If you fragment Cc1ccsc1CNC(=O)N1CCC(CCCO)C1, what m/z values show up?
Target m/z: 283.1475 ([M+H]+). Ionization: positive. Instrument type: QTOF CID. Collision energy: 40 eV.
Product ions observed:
>30% | 111.0263 [C6H7S+], 95.0855 [C7H11+], 113.0961 [C7H13O+]
5-30% | 156.1021 [C8H14NO2+], 138.0911 [C8H12NO+], 67.0543 [C5H7+], 112.1131 [C7H14N+], 71.0493 [C4H7O+], 93.0700 [C7H9+], 70.0648 [C4H8N+], 109.0645 [C7H9O+], 77.0383 [C6H5+], 126.0913 [C7H12NO+], 128.1078 [C7H14NO+], 81.0700 [C6H9+]
